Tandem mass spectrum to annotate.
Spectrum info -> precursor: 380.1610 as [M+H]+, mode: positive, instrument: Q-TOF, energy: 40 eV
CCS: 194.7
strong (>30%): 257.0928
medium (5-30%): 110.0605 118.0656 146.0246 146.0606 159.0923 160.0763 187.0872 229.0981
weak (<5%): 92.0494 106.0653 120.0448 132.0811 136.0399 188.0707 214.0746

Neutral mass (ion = [M+H]+): 380.1610 - 1.0073 = 379.1537 Da.
Mass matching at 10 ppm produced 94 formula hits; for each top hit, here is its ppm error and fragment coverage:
C14H21N9O2S -0.4 ppm, 100%
C21H21N3O4 +1.4 ppm, 100%
C18H22FN3O5 -1.6 ppm, 100%
C16H22ClN7O2 +3.6 ppm, 100%
C15H22N7O3P +4.1 ppm, 100%
Result: C21H21N3O4 (+1.4 ppm, RDBE 13). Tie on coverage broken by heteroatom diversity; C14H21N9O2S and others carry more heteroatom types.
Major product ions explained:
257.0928 C14H13N2O3+, loss of C7H9NO
229.0981 C13H13N2O2+, loss of C8H9NO2
187.0872 C11H11N2O+, loss of C10H11NO3
146.0606 C9H8NO+, loss of C12H14N2O3
146.0246 C8H4NO2+, loss of C13H18N2O2
118.0656 C8H8N+, loss of C13H14N2O4
110.0605 C6H8NO+, loss of C15H14N2O3
Fragmentation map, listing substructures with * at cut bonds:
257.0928 *C(=O)c1cccc(NC(=O)Cc2c(C)noc2C)c1
229.0981 *c1cccc(NC(=O)Cc2c(C)noc2C)c1
146.0246 *C(=O)Nc1cccc(C(*)=O)c1
110.0605 *Cc1c(C)noc1C
In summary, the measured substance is COc1cccc(NC(=O)c2cccc(NC(=O)Cc3c(C)noc3C)c2)c1, of composition C21H21N3O4.
